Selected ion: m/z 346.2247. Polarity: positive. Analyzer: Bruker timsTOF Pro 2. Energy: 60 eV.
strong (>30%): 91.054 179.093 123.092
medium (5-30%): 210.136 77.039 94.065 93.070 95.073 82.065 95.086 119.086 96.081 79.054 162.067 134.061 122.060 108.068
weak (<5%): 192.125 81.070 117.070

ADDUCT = [M+H]+
NEUTRAL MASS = 345.2165
PRECURSOR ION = C18H28N5O2+
FRAGMENTS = 210.136 C9H16N5O+; 179.093 C8H11N4O+; 95.073 C6H9N+; 94.065 C6H8N+; 93.070 C7H9+; 91.054 C7H7+; 82.065 C5H8N+; 77.039 C6H5+
FORMULA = C18H27N5O2
RDBE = 8
GROUPS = amide; piperidine
SMILES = CNC(=O)c1nc(C2CCN(C(=O)C3CC3C3CCCC3)CC2)n[nH]1
